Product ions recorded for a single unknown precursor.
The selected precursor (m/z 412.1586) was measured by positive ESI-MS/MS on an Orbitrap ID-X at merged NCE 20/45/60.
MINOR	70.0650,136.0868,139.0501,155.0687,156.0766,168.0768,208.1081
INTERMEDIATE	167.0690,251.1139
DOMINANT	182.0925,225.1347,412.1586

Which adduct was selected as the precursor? [M+H]+. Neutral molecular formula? C18H20F3N5O3. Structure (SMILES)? COc1cc(N2CCN(C(=O)Nc3cccc(C(F)(F)F)c3)CC2)nc(OC)n1.
